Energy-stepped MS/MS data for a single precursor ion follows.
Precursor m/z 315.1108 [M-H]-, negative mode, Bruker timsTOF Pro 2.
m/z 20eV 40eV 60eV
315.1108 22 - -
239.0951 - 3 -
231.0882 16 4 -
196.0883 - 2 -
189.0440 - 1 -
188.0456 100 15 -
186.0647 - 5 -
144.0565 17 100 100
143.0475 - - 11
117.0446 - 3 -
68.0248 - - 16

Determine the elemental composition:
C15H16N4O4
Chemical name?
2-{4-[4-(1H-1,2,4-triazol-1-yl)benzoyl]morpholin-2-yl}acetic acid
Top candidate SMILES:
C(C(=O)O)C1CN(C(=O)c2ccc(-n3cncn3)cc2)CCO1
